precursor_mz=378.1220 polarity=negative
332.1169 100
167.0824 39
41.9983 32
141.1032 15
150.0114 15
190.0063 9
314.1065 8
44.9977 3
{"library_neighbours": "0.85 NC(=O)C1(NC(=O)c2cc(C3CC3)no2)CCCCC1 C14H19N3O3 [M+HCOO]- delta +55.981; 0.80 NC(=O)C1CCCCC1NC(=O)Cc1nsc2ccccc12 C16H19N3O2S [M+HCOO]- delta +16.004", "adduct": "[M+HCOO]-", "formula": "C17H20ClN3O2", "fragments": "332.1169 C17H19ClN3O2-; 314.1065 C17H17ClN3O-; 190.0063 C10H5ClNO-; 167.0824 C8H11N2O2-; 150.0114 C8H5ClN-; 141.1032 C7H13N2O-; 41.9983 CNO-", "diagnostic_ions": "41.9983 = cyanate", "smiles": "c1cc2ccn(CC(=O)NC3(C(N)=O)CCCCC3)c2cc1Cl", "instrument": "Orbitrap ID-X, MSn scans merged into one pseudo-MS2", "collision_energy": "stepped or merged NCE 15/20/40/60"}
